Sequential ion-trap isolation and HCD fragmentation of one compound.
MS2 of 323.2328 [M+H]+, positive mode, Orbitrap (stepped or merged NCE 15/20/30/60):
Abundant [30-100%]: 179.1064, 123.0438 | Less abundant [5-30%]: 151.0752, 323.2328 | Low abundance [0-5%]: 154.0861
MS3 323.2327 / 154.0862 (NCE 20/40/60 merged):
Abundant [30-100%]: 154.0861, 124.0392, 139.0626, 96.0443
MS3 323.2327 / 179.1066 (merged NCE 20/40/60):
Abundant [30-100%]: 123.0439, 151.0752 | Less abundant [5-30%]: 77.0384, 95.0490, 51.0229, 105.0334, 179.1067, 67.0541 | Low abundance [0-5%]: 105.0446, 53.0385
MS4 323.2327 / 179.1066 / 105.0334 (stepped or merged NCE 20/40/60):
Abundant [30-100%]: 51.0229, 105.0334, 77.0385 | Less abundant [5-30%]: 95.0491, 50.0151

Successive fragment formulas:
C18H31N2O3+, minus C7H16N2O gives C11H15O2+, minus C4H10O gives C7H5O+
Which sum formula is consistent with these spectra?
C18H30N2O3
Candidate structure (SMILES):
O1CCN(CCCNCc2ccc(OCC)c(OCC)c2)CC1
